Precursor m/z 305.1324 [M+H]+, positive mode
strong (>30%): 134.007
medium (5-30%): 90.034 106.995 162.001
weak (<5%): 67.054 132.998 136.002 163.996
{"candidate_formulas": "C16H20N2O2S (+1.9 ppm), C13H24ClF3S (+3.9 ppm), C13H19ClF2N4 (-5.0 ppm), C10H22F2N2O4S (-5.6 ppm), C14H19F3N2S (+9.9 ppm); 42 CHNOPSFCl formulas within 10 ppm", "formula": "C16H20N2O2S", "precursor_ion": "C16H21N2O2S+", "fragments": "162.001 C8H4NOS+, 134.007 C7H4NS+", "groups": "amide; alcohol; benzene ring; pyrrolidine; thiazole", "name": "[1-(1,3-benzothiazole-6-carbonyl)-2-propylpyrrolidin-2-yl]methanol", "smiles": "CCCC1(CO)CCCN1C(=O)c1ccc2ncsc2c1", "instrument": "Bruker timsTOF Pro 2", "collision_energy": "60 eV", "ccs": "172.9"}
